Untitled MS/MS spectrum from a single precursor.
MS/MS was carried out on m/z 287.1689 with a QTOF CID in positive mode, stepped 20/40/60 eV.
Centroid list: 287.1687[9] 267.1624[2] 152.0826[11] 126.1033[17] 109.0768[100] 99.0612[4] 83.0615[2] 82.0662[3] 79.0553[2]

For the [M+H]+ case the neutral comes to 287.1689 - 1.0073 = 286.1616 Da.
Filtering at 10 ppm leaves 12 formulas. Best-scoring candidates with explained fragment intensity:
C13H20F2N4O +3.9 ppm, 100%
C13H23FN4S -3.9 ppm, 92%
C16H19FN4 +7.9 ppm, 92%
C12H22N4O4 -8.7 ppm, 95%
Under C13H20F2N4O, m/z 99.0612 reads as C6H8F+; under C12H22N4O4 it has no valid formula.
C13H20F2N4O is favoured by the fragmentation data (+3.9 ppm; RDBE 5).
Fragment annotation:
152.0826 C7H10N3O+, loss of C6H11F2N
126.1033 C6H12N3+, loss of C7H9F2NO
99.0612 C6H8F+, loss of C7H13FN4O
82.0662 C5H8N+, loss of C8H13F2N3O
Cleaved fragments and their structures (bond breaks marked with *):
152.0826 *C(=O)NCCc1cnn(C)c1
126.1033 *NCCc1cnn(C)c1
ID: Cn1cc(CCNC(=O)NC2CCC(F)(F)CC2)cn1  FORMULA: C13H20F2N4O
